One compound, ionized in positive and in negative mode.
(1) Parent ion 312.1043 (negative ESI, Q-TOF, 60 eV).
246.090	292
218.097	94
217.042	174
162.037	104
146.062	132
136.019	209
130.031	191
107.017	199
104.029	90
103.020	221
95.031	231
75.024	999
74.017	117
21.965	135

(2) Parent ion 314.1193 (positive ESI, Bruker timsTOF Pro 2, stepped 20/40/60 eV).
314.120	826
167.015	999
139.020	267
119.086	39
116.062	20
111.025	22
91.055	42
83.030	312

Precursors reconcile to 313.1116 from 312.1043 as [M-H]-; 313.1120 from 314.1193 as [M+H]+.
Q: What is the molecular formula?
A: C18H16FNO3
Q: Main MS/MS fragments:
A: from the [M-H]- precursor, 246.090 C17H12NO-, 218.097 C16H12N-, 162.037 C9H5FNO-, 95.031 C6H4F-, 75.024 C6H3-
Q: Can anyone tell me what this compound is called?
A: 3-fluoro-5-(7-methyl-1,2,3,4-tetrahydroisoquinoline-2-carbonyl)benzoic acid
Q: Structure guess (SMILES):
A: Cc1ccc2c(c1)CN(C(=O)c1cc(F)cc(C(=O)O)c1)CC2
